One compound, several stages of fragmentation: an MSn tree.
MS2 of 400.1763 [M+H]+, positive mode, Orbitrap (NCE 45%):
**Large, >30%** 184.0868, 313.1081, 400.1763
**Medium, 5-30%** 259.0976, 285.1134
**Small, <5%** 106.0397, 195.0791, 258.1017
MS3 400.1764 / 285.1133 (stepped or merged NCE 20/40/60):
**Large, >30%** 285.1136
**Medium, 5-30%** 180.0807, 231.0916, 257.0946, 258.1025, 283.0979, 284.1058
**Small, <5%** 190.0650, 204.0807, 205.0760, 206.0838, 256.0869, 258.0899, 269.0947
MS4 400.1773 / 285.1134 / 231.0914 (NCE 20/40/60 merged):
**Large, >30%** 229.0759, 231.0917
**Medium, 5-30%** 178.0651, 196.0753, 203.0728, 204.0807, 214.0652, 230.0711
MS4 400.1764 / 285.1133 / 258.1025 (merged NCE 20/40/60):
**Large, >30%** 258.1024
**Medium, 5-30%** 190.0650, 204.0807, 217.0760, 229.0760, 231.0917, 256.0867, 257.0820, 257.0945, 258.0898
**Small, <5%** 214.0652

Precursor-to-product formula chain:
C23H22N5O2+, minus C5H9NO2 gives C18H13N4+, minus C2H2N2 gives C16H11N2+
C23H22N5O2+, minus C5H9NO2 gives C18H13N4+, minus CHN gives C17H12N3+
FORMULA	C23H21N5O2
SMILES	c1ccc(-c2nc3cnccn3c2Nc2cccc(C(=O)N3CCOCC3)c2)cc1
NAME	N-[3-(MORPHOLINE-4-CARBONYL)PHENYL]-2-PHENYLIMIDAZO[1,2-A]PYRAZIN-3-AMINE
